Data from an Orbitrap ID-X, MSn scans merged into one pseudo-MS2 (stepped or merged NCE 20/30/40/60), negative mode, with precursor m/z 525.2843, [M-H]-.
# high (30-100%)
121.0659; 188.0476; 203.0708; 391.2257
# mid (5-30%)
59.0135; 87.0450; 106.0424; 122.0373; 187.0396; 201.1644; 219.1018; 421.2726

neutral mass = 526.2931
candidate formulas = C22H39ClF4N8 (-1.2 ppm), C33H36F2N4 (+1.5 ppm), C31H42O7 (-2.8 ppm), C28H43FO8 (-5.0 ppm); 103 CHNOPSFCl formulas within 5 ppm
formula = C31H42O7
fragments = 391.2257 C26H31O3-; 219.1018 C13H15O3-; 203.0708 C12H11O3-; 188.0476 C11H8O3-; 121.0659 C8H9O-; 106.0424 C7H6O-; 87.0450 C4H7O2-; 59.0135 C2H3O2-
smiles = CC(=O)OC1CC2(C)C(CCC3C4(C)C=CC(=O)C(C)C4C(O)C(=O)C32C)C1=C(CCC=C(C)C)C(=O)O
name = Helvolinic acid
reported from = Chaetomidium setosum, Cephalosporium caerulens
